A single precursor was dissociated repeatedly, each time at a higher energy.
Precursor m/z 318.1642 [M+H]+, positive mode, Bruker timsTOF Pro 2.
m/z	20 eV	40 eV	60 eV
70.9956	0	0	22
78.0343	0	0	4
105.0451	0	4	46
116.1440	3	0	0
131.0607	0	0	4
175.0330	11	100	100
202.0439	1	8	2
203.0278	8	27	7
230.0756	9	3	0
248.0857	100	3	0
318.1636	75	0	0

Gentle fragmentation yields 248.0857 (C12H14N3OS+) as the main ion, while stronger fragmentation makes 175.0330 (C9H7N2S+) the main ion.
Q: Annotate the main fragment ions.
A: 248.0857 C12H14N3OS+; 203.0278 C10H7N2OS+; 175.0330 C9H7N2S+
Q: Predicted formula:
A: C17H23N3OS
Q: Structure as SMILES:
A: CCN(C(=O)Cc1csc(-c2ccccn2)n1)C(C)C(C)C
Q: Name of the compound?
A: N-ethyl-N-(3-methylbutan-2-yl)-2-[2-(pyridin-2-yl)-1,3-thiazol-4-yl]acetamide
